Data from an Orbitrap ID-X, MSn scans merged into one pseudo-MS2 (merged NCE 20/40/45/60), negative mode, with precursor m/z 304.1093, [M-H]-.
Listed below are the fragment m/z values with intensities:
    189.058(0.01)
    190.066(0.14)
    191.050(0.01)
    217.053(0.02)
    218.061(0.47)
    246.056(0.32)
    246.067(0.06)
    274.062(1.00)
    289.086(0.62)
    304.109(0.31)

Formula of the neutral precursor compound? C18H15N3O2. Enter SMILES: COc1ccc(-c2n[nH]c3c2cnc2ccc(OC)cc23)cc1.
